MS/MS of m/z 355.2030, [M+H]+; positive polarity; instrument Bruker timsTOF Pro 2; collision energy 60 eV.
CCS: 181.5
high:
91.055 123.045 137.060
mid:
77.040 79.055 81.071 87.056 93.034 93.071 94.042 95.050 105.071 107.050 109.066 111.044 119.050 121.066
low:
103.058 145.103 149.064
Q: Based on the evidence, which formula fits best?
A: C21H26N2O3
Q: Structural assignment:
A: CC(C)(CNC(=O)N1CCOc2cc(O)ccc2C1)Cc1ccccc1
